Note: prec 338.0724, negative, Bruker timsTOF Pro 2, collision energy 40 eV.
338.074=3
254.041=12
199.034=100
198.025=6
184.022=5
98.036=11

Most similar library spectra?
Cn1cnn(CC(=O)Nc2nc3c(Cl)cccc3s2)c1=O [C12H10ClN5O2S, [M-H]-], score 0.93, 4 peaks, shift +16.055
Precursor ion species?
[M-H]-
Possible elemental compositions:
C16H13N5O2S (+2.0 ppm), C9H18N5O5PS (+9.0 ppm), C12H17Cl2F2N5 (-9.5 ppm); 93 CHNOPSFCl formulas within 10 ppm
State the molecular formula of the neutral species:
C16H13N5O2S
Assign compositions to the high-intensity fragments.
199.034 C11H7N2S-, 198.025 C11H6N2S-, 98.036 C3H4N3O-
Product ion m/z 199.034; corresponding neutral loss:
C5H5N3O2
Connectivity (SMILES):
Cn1cnn(CC(=O)Nc2nc3c(ccc4ccccc43)s2)c1=O
